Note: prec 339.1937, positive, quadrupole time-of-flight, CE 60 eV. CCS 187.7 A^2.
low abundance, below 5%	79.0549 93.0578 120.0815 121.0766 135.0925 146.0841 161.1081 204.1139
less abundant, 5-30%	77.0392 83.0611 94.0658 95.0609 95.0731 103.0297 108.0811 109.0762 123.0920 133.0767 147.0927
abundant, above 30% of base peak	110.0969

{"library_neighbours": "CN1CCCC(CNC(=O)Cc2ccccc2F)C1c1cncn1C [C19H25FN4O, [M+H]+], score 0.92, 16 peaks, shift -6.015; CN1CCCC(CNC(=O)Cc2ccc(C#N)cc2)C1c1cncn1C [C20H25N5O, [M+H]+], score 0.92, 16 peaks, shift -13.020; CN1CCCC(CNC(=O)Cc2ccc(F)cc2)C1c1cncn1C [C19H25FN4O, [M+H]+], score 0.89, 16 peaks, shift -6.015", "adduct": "[M+H]+", "candidate_formulas": "C15H23FN6O2 (-0.7 ppm), C18H22N6O (+2.7 ppm), C19H27FO4 (-8.6 ppm); 35 CHNOPSFCl formulas within 10 ppm", "formula": "C18H22N6O", "precursor_ion": "C18H23N6O+", "fragments": "110.0969 C7H12N+; 103.0297 C6H3N2+; 95.0609 C5H7N2+; 94.0658 C6H8N+; 83.0611 C4H7N2+", "smiles": "c1(C(=O)NCC2CCCN(C)C2c2cncn2C)ccc(C#N)cn1"}
